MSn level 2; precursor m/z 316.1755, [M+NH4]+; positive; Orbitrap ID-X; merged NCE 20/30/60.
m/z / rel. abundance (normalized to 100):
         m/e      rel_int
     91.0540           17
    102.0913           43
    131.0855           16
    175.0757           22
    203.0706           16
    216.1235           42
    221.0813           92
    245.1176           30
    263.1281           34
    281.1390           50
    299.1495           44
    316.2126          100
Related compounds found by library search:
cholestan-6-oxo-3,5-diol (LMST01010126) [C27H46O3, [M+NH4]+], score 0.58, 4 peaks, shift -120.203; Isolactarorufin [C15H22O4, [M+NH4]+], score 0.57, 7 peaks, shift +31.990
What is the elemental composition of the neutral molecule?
C15H22O6
MS2 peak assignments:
299.1495 C15H23O6+; 281.1390 C15H21O5+; 221.0813 C12H13O4+
Name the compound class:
Terpene lactones
Title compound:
Hydroheptelidic acid
Assigned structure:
CC(C)C1CCC2(O)COC(=O)C2C1C=C(CO)C(=O)O
